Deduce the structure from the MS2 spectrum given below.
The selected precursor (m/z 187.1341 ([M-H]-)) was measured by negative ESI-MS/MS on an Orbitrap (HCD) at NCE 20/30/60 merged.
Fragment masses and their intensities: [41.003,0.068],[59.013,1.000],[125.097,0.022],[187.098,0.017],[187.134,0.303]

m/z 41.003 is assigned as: C2HO-. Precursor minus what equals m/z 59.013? C8H16O. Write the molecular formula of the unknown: C10H20O3. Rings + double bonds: 1. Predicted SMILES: CCCCCCCC(O)CC(=O)O. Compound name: 3-hydroxydecanoic acid. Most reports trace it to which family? Apidae.
